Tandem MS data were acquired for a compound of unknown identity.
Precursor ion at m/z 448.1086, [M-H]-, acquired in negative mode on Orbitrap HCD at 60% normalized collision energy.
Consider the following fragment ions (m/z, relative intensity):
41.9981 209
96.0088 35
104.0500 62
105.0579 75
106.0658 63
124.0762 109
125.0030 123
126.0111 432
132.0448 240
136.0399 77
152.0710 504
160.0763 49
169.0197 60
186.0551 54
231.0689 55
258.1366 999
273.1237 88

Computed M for [M-H]-: 448.1086 + 1.0073 = 449.1159
Of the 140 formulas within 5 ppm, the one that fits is C21H24ClN3O4S (-3.8 ppm, RDBE 11).
The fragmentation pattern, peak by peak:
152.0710 C8H10NO2-, loss of C13H13ClN2O2S
132.0448 C8H6NO-, loss of C13H17ClN2O3S
126.0111 C6H5ClN-, loss of C15H18N2O4S
124.0762 C7H10NO-, loss of C14H13ClN2O3S
41.9981 CNO-, loss of C20H23ClN2O3S; cyanate
Parts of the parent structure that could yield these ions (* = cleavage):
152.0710 *C(=O)C1CC(=O)NC(CC)C1
132.0448 *C(=O)Nc1ccc(C)c(*)c1
126.0111 *Nc1ccc(Cl)cc1
124.0762 *C1CC(=O)NC(CC)C1
With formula C21H24ClN3O4S, the structure that explains the spectrum is C1(=O)CC(C(=O)Nc2ccc(C)c(S(=O)(=O)Nc3ccc(Cl)cc3)c2)CC(CC)N1.
